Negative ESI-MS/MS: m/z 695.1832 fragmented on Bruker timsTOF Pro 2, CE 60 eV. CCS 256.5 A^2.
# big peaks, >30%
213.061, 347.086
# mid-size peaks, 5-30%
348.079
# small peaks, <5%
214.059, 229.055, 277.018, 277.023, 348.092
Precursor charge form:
[2M-H]-
What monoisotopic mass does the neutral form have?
348.0944
Best-fit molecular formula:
C17H17FN2O3S
